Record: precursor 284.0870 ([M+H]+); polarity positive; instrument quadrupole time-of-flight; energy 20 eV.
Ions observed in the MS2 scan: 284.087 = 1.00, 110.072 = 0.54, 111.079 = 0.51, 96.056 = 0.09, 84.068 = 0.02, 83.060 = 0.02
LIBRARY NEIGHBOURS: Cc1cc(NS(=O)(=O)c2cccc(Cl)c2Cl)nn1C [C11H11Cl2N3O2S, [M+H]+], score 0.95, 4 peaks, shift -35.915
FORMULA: C12H14FN3O2S
FRAGMENTS: 110.072 C5H8N3+, 96.056 C4H6N3+
SMILES: Cc1ccc(F)cc1S(=O)(=O)N(C)c1cnn(C)c1
NAME: 5-fluoro-N,2-dimethyl-N-(1-methyl-1H-pyrazol-4-yl)benzene-1-sulfonamide
